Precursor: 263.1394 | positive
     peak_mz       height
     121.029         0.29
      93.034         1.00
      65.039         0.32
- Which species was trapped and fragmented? [M+H]+
- Mass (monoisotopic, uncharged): 262.1317
- Assigned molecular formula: C14H18N2O3
- Fragment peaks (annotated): 121.029 C7H5O2+; 93.034 C6H5O+; 65.039 C5H5+
- Enter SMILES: c1ccc(O)cc1C(=O)N1CCCN(C(C)=O)CC1
- Name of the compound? 1-[4-(3-hydroxybenzoyl)-1,4-diazepan-1-yl]ethan-1-one
- Which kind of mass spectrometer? Bruker timsTOF Pro 2
- CE: 60 eV
- Collision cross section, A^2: 156.7
